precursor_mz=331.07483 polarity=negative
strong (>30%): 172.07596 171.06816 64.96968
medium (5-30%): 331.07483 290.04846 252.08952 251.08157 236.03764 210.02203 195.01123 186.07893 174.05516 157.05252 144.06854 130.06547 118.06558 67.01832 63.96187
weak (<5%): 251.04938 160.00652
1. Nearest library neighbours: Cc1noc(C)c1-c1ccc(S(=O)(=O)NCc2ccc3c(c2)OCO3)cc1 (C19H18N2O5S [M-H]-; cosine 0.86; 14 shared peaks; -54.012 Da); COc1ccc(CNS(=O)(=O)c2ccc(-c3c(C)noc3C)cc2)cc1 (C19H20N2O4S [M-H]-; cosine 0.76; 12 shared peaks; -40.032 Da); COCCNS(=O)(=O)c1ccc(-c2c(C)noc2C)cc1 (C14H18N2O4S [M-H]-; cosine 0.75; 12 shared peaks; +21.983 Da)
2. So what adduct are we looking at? [M-H]-
3. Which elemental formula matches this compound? C16H16N2O4S
4. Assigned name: 4-(3,5-DIMETHYL-1,2-OXAZOL-4-YL)-N-[(FURAN-2-YL)METHYL]BENZENE-1-SULFONAMIDE
5. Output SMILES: Cc1noc(C)c1-c1ccc(S(=O)(=O)NCc2ccco2)cc1
6. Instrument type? Orbitrap ID-X
7. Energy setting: NCE 45%
